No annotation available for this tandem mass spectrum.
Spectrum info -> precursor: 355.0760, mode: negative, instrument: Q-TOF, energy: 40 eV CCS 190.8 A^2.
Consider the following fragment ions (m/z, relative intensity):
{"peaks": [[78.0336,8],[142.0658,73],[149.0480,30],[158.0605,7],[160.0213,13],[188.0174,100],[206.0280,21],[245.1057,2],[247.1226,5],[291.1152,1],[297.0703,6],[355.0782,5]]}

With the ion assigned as [M-H]-, the free molecule has mass 355.0760 + 1.0073 = 356.0833.
127 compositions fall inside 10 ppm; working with C18H16N2O4S (+0.6 ppm; RDBE 12).
Annotated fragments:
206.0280 C10H8NO2S-, loss of C8H7NO2
188.0174 C10H6NOS-, loss of C8H9NO3
160.0213 C9H6NS-, loss of C9H9NO4
149.0480 C8H7NO2-, loss of C10H8NO2S
142.0658 C10H8N-, loss of C8H7NO4S
Hence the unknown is Cc1ccc2ncccc2c1S(=O)(=O)Nc1ccc(CC(=O)O)cc1, corresponding to C18H16N2O4S.
